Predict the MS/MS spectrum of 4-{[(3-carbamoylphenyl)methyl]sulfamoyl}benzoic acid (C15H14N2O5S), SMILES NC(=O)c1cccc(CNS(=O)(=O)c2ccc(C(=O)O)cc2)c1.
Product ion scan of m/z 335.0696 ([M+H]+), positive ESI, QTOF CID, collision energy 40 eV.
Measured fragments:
Strong [30-100%]: 89.0393 / 105.0335 / 105.0587 / 107.0495 / 134.0611 / 149.0714 / 226.0865 / 318.0430. Medium [5-30%]: 77.0382 / 104.0500 / 120.0443 / 121.0287 / 165.0710 / 167.0857 / 180.0811 / 253.0976.
CCS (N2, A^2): 170.5
